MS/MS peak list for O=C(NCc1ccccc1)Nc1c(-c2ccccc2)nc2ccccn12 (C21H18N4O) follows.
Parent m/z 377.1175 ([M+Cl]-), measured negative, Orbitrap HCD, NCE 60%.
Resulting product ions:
121.029,100 208.087,44 147.008,26 167.143,19
